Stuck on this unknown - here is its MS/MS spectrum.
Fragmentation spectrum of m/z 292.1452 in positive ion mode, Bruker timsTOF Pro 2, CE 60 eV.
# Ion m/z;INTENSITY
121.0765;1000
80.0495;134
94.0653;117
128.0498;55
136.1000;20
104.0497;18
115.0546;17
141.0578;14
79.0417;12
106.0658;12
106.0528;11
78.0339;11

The [M+H]+ assignment implies a neutral mass of 292.1452 - 1.0073 = 291.1379 Da.
10 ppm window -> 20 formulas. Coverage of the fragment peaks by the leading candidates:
C15H18FN3O2 -1.3 ppm, 100%
C18H17N3O +2.6 ppm, 100%
C16H22NO2P -3.1 ppm, 100%
C11H14FN9 +7.9 ppm, 100%
Equally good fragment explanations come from C18H17N3O and C11H14FN9. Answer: C18H17N3O, with +2.6 ppm error and RDBE 12.
Fragment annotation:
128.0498 C9H6N+, loss of C9H12N2O
121.0765 C7H9N2+, loss of C11H9NO
94.0653 C6H8N+, loss of C12H10N2O
80.0495 C5H6N+, loss of C13H12N2O
Which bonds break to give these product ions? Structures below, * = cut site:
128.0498 *c1nccc2ccccc12
94.0653 *C(*)c1ccncc1
80.0495 *c1ccncc1
Formula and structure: C18H17N3O; CC(c1ccncc1)N(C)C(=O)c1nccc2ccccc12
